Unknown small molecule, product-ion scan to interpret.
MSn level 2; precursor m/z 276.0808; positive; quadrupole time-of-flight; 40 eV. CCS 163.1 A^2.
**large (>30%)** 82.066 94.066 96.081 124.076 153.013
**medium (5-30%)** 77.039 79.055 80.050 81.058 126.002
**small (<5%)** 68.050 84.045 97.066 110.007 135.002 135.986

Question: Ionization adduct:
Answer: [M+H]+
Question: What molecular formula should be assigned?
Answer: C13H13N3O2S
Question: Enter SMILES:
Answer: CC(C)c1cnc(Cn2cnc3ccsc3c2=O)o1
